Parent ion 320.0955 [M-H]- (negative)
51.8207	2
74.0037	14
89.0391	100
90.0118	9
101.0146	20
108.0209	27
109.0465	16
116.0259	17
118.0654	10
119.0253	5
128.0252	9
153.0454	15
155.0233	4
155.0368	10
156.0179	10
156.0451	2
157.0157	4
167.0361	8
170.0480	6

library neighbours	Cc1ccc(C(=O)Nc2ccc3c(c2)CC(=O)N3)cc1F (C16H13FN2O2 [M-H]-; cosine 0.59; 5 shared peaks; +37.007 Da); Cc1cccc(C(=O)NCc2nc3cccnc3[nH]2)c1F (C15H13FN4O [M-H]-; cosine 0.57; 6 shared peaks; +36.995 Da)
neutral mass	321.1026
candidate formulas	C17H12FN5O (+0.6 ppm), C11H17ClF5N3 (-1.1 ppm), C8H19Cl2F2N7 (-6.0 ppm), C13H18ClF2N3O2 (-8.7 ppm), C12H19NO9 (-10.0 ppm); 50 CHNOPSFCl formulas within 10 ppm
formula	C17H12FN5O
fragments	108.0209 C4H2N3O-, 101.0146 C6HN2-, 89.0391 C7H5-
groups	amide, nitrile, benzene ring, pyridine, pyrazole, aryl fluoride
smiles	Cc1ccc(C(=O)Nc2cnn(-c3ncccc3C#N)c2)c(F)c1
instrument	Bruker timsTOF Pro 2
collision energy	60 eV
ccs	181.3
